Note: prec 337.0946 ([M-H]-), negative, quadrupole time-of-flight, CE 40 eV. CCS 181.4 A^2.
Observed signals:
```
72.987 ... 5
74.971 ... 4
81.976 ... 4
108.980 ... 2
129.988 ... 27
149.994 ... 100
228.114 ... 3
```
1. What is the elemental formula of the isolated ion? C15H15F2N4OS-
2. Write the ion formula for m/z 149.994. C3H2F2N3S-
3. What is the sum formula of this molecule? C15H16F2N4OS
4. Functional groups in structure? urea; benzene ring
5. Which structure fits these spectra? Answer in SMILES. O=C(NCC1CCCc2ccccc21)Nc1nnc(C(F)F)s1
6. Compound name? 3-[5-(difluoromethyl)-1,3,4-thiadiazol-2-yl]-1-[(1,2,3,4-tetrahydronaphthalen-1-yl)methyl]urea
